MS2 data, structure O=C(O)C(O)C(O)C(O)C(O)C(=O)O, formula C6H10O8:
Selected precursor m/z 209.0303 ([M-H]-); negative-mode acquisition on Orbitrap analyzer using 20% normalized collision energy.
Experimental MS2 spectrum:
strong (>30%): 85.0288 209.0292
medium (5-30%): 57.0340 59.0133 129.0184 133.0134 147.0290 191.0188
weak (<5%): 71.0133 89.0238
